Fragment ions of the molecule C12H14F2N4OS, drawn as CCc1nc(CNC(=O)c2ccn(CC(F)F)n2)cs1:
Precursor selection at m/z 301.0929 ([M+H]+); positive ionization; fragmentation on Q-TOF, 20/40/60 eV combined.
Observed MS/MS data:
mz = 70.996 | i = 9;
mz = 126.038 | i = 100;
mz = 139.031 | i = 2 | ann = C6H4FN2O+;
mz = 159.037 | i = 17 | ann = C6H5F2N2O+;
mz = 284.068 | i = 5 | ann = C12H12F2N3OS+;
mz = 301.094 | i = 44 | ann = C12H15F2N4OS+
CCS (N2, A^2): 167.5
